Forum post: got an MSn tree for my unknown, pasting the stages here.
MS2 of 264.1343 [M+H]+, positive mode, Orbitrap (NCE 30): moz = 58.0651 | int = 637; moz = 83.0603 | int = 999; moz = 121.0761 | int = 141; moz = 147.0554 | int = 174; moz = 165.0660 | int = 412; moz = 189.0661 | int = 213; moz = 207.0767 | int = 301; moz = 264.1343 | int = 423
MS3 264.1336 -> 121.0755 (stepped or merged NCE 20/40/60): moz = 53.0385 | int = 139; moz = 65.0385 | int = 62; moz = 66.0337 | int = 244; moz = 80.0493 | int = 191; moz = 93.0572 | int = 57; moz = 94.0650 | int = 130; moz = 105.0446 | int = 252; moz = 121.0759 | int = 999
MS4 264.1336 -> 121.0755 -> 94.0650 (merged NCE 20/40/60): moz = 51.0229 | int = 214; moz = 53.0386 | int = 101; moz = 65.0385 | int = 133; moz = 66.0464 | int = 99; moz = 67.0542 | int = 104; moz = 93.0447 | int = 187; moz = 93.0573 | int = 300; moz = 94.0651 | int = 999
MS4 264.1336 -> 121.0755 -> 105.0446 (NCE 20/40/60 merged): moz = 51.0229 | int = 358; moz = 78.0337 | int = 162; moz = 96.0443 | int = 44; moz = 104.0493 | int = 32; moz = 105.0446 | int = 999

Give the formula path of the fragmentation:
C13H18N3O3+ -(C6H9NO3)-> C7H9N2+ -(CHN)-> C6H8N+
C13H18N3O3+ -(C6H9NO3)-> C7H9N2+ -(CH4)-> C6H5N2+
Chemical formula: C13H17N3O3. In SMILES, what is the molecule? Cn1nccc1C1C(C(=O)O)CCC(=O)N1C1CC1.
